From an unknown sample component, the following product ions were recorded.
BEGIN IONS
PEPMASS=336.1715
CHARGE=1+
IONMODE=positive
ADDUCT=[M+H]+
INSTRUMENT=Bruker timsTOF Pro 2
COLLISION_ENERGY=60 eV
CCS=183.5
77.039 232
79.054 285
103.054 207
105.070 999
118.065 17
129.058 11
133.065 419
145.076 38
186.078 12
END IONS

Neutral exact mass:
335.1634
Proposed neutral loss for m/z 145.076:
C11H13NO2
Any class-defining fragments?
77.039 = phenyl
Molecular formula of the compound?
C20H21N3O2
Total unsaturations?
12
Exam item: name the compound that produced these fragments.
2,4-dimethyl-N-{1-[(methylcarbamoyl)methyl]-1H-indol-6-yl}benzamide
Which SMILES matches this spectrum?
CNC(=O)Cn1ccc2ccc(NC(=O)c3ccc(C)cc3C)cc21
